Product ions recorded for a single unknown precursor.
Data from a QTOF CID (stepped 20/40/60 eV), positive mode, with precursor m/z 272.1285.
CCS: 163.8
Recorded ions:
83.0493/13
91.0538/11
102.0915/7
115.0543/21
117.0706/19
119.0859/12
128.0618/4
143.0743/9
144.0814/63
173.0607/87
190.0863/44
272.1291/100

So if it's [M+H-H2O]+, the molecule itself is 272.1285 + 17.0033 = 289.1318 Da.
22 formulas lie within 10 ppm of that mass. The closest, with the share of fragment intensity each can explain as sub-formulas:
C7H21FN5O4P +0.9 ppm, 95%
C9H19N7O2S -1.1 ppm, 75%
C16H19NO4 +1.3 ppm, 100%
C10H20N5O3P +4.9 ppm, 100%
C9H16FN7O3 +6.6 ppm, 100%
Result: C16H19NO4 (+1.3 ppm, RDBE 8). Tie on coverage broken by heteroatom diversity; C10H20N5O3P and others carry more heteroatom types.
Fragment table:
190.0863 C11H12NO2+, loss of C5H6O
173.0607 C11H9O2+, loss of C5H9NO
144.0814 C10H10N+, loss of C6H8O3
119.0859 C9H11+, loss of C7H7NO3
117.0706 C9H9+, loss of C7H9NO3
115.0543 C9H7+, loss of C7H11NO3
83.0493 C5H7O+, loss of C11H11NO2
Pieces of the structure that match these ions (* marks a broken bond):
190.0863 *NC(=O)c1oc2c(C)cccc2c1C
173.0607 *C(=O)c1oc2c(C)cccc2c1C
Best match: N-[(1R,3R,4S)-3,4-dihydroxycyclopentyl]-3,7-dimethyl-1-benzofuran-2-carboxamide (C16H19NO4), SMILES Cc1c(C(=O)NC2CC(O)C(O)C2)oc2c(C)cccc12
